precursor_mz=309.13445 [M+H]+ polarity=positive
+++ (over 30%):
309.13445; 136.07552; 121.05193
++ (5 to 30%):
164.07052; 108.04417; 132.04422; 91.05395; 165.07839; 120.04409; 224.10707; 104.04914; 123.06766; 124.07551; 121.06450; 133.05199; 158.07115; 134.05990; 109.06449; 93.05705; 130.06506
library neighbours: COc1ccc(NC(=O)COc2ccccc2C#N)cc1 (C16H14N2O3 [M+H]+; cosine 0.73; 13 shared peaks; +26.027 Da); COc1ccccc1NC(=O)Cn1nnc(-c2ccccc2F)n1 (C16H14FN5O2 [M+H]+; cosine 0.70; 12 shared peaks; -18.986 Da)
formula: C17H16N4O2
groups: amide, methoxy, benzene ring
smiles: COc1ccccc1NC(=O)Cn1cc(-c2ccccc2)nn1
instrument: Orbitrap ID-X
collision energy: merged NCE 20/30/60
